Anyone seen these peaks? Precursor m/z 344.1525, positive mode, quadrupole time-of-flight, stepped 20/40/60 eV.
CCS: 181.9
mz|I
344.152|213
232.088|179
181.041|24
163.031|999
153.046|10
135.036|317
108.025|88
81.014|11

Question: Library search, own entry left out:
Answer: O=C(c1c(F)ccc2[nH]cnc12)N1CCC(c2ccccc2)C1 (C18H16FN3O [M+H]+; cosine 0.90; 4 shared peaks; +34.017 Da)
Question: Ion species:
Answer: [M+H]+
Question: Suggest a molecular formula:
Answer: C17H18FN5O2
Question: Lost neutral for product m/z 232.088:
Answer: C5H8N2O
Question: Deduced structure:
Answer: CC(C)c1nc(C2CCCN2C(=O)c2cc(F)cc3[nH]cnc23)no1
